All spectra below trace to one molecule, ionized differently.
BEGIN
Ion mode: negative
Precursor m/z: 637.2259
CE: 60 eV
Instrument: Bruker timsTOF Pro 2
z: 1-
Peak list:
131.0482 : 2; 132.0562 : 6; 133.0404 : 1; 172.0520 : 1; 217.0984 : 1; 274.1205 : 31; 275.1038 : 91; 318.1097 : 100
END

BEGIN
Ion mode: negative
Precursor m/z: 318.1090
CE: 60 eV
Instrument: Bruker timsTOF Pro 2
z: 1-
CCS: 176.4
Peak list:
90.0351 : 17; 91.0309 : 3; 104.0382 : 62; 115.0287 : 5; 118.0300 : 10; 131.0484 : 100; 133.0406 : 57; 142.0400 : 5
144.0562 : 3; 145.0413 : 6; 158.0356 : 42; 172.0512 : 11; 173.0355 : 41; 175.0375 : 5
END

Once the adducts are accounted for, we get 319.1166 from 637.2259 as [2M-H]-; 319.1163 from 318.1090 as [M-H]-.
{"formula": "C15H17N3O5", "fragments": "from the [M-H]- precursor, 172.0512 C9H6N3O-; 158.0356 C8H4N3O-; 133.0406 C7H5N2O-; 118.0300 C7H4NO-; 90.0351 C6H4N-", "smiles": "O=C(COCC1CCCO1)Nc1cccc(-c2noc(=O)[nH]2)c1", "name": "N-[3-(5-oxo-4,5-dihydro-1,2,4-oxadiazol-3-yl)phenyl]-2-[(oxolan-2-yl)methoxy]acetamide"}
